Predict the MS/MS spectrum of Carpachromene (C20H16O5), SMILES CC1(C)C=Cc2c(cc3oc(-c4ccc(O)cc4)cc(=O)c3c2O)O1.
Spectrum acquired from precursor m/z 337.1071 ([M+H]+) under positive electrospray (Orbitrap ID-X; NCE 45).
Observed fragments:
MAJOR (over 30%): [283.060 295.061 319.098 322.085 337.108]
